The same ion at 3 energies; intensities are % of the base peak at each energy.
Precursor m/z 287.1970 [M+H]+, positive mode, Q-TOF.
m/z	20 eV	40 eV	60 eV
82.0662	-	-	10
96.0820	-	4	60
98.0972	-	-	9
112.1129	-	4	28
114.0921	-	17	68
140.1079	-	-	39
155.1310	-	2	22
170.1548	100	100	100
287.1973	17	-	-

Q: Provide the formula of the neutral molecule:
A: C14H26N2O4
Q: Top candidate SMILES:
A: CC1CN(C(C(=O)N(C)CC(=O)O)C(C)C)CC(C)O1
